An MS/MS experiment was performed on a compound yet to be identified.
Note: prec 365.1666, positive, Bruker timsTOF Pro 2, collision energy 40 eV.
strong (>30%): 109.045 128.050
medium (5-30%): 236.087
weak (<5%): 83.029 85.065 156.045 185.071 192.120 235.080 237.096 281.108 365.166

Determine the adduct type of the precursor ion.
[M+H]+
Anyone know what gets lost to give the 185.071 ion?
C11H13FO
Write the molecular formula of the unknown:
C22H21FN2O2
Annotated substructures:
amide; benzene ring; pyridine; aryl fluoride
Annotated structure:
C1COC(CN(Cc2cccc(F)c2)C(=O)c2nccc3ccccc23)C1
